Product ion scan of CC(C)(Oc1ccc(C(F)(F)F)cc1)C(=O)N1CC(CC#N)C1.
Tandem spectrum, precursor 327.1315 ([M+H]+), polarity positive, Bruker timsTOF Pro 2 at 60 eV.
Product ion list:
70.066; 17 / 80.050; 4 / 81.058; 2 / 82.066; 26 / 96.081; 7 / 97.089; 5 / 98.061; 2 / 137.108; 100 / 145.027; 5 / 165.104; 2
Ion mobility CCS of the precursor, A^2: 174.1
